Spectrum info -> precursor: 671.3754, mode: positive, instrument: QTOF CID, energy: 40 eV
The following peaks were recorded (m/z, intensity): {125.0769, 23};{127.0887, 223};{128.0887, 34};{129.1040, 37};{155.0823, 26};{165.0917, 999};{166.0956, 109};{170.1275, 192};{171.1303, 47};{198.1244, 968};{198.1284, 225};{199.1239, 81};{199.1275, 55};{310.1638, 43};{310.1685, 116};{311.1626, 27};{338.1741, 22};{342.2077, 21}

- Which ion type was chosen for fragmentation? [2M+H]+
- From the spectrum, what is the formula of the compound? C17H25N3O4
- What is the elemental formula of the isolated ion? C34H51N6O8+
- Please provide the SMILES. CCN1CCN(C(=O)NC(C)c2ccc(OC)cc2OC)CC1=O
